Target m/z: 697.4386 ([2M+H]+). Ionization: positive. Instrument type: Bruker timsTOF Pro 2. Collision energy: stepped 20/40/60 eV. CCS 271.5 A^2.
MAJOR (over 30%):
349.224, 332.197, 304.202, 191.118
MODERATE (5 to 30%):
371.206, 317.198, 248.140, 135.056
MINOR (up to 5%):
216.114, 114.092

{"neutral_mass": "348.2161", "formula": "C18H28N4O3", "fragments": "349.224 C18H29N4O3+, 332.197 C18H26N3O3+, 304.202 C17H26N3O2+, 248.140 C13H18N3O2+, 191.118 C11H15N2O+", "groups": "amide, methoxy, pyrrolidine, pyrazole", "smiles": "COCC1(C(N)=O)CCCN1C(=O)c1cc(C2CC2)n(C(C)(C)C)n1", "name": "1-(1-tert-butyl-5-cyclopropyl-1H-pyrazole-3-carbonyl)-2-(methoxymethyl)pyrrolidine-2-carboxamide"}
